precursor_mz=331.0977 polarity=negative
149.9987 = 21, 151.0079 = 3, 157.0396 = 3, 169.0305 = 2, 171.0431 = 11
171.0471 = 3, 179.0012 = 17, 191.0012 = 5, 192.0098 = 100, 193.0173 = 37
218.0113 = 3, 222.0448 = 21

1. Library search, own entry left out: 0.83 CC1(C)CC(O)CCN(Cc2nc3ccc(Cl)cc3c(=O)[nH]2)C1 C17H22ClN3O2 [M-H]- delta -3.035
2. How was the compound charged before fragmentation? [M-H]-
3. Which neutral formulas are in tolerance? C16H17ClN4O2 (+2.9 ppm), C8H22Cl2N8S (-4.6 ppm), C17H12N6O2 (+8.4 ppm), C13H18ClF5N2 (-8.7 ppm); 82 CHNOPSFCl formulas within 10 ppm
4. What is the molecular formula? C16H17ClN4O2
5. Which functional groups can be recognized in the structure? tertiary amine, benzene ring, pyrimidine, aryl chloride
6. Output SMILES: Cc1noc(C)c1CN(C)Cc1nc2ccc(Cl)cc2c(=O)[nH]1
7. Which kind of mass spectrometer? Bruker timsTOF Pro 2
8. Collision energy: 60 eV
9. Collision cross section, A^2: 176.9
